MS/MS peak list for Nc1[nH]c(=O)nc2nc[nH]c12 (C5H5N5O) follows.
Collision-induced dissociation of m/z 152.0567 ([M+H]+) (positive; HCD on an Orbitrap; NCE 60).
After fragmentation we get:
43.0289=12
55.0289=13
80.0239=38
81.0079=12
107.0348=56
108.0189=19
109.0504=16
135.0298=100
